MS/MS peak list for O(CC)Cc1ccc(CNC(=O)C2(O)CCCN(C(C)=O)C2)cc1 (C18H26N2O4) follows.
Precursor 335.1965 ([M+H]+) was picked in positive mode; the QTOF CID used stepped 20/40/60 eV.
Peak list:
289.155:100[C16H21N2O3+] 120.082:43[C8H10N+] 247.145:38[C14H19N2O2+] 149.097:33[C10H13O+] 93.071:21[C7H9+] 100.076:19[C5H10NO+] 110.061:17[C6H8NO+] 105.071:16[C8H9+] 91.055:15[C7H7+] 77.039:13[C6H5+] 142.087:8[C7H12NO2+] 121.066:8[C8H9O+] 127.088:7[C6H11N2O+] 293.187:7[C16H25N2O3+] 152.072:5[C8H10NO2+]
